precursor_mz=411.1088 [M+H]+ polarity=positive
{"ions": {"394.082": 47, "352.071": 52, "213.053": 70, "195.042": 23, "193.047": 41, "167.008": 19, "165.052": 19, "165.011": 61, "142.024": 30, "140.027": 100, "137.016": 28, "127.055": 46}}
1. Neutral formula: C20H18ClF3N2O2
2. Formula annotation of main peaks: 394.082 C20H16ClF3NO2+, 352.071 C18H14ClF3NO+, 213.053 C11H8F3O+, 165.011 C9H6ClO+, 140.027 C7H7ClN+
3. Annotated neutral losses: H3N (ammonia) to 394.082
4. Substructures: amide, benzene ring, trifluoromethyl, aryl chloride
5. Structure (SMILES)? NC(=O)CC(NC(=O)C1CC1c1ccc(C(F)(F)F)cc1)c1cccc(Cl)c1
6. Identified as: (3R)-3-(3-chlorophenyl)-3-({2-[4-(trifluoromethyl)phenyl]cyclopropyl}formamido)propanamide
7. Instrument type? Bruker timsTOF Pro 2
8. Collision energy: 20/40/60 eV combined
9. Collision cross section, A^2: 203.4
